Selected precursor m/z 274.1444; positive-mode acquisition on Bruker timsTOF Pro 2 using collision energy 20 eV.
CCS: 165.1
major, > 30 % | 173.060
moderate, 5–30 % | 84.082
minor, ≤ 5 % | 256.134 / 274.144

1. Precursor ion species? [M+H]+
2. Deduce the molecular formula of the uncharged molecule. C16H19NO3
3. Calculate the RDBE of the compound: 8
4. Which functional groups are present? amide, alcohol, benzene ring, furan
5. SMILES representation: CCc1ccc2occ(C(=O)N(C)C3(CO)CC3)c2c1
6. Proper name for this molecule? 5-ethyl-N-[1-(hydroxymethyl)cyclopropyl]-N-methyl-1-benzofuran-3-carboxamide
